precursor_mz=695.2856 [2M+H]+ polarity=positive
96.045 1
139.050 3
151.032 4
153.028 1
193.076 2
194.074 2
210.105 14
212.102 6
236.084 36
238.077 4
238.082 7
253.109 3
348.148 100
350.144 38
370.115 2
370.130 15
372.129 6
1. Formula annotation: C18H22ClN3O2
2. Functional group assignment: urea; benzene ring; piperidine; aryl chloride
3. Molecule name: 4-(4-chlorophenyl)-4-methyl-N-[(3-methyl-1,2-oxazol-5-yl)methyl]piperidine-1-carboxamide
4. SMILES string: Cc1cc(CNC(=O)N2CCC(C)(c3ccc(Cl)cc3)CC2)on1
5. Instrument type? Bruker timsTOF Pro 2
6. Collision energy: stepped 20/40/60 eV
7. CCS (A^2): 254.0
